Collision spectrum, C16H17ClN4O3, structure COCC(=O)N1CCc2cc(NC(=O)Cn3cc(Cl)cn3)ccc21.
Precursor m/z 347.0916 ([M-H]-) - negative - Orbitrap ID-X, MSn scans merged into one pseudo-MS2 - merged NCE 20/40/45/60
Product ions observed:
above 30% of base peak: 100.991 140.986 157.041 159.056 347.092
5-30%: 41.998 50.003 65.014 73.980 131.061 231.077
below 5%: 64.007 112.991 129.046 170.049 183.056 185.036 187.051 198.043 205.097
